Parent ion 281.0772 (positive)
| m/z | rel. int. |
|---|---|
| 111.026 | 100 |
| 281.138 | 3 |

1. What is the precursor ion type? [M+H]+
2. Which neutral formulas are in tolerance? C8H9ClN10 (-0.3 ppm), C13H16N2OS2 (-1.7 ppm), C8H16F4N2S2 (+2.9 ppm), C11H21O2PS2 (-7.6 ppm), C11H15F2O4P (+8.3 ppm); 45 CHNOPSFCl formulas within 10 ppm
3. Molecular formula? C13H16N2OS2
4. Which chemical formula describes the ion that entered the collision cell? C13H17N2OS2+
5. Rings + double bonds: 7
6. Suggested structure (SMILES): Cc1ccsc1CNC(=O)NCc1sccc1C
7. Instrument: Bruker timsTOF Pro 2
8. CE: 20 eV
9. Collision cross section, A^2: 236.7
